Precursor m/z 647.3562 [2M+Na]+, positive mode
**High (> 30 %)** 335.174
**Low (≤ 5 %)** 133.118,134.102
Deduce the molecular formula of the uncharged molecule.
C19H24N2O2
Resolved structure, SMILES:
CC(=O)Nc1cccc(C(=O)NC23CC4CC(CC(C4)C2)C3)c1
Instrument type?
Bruker timsTOF Pro 2
Energy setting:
40 eV
Collision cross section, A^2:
256.1
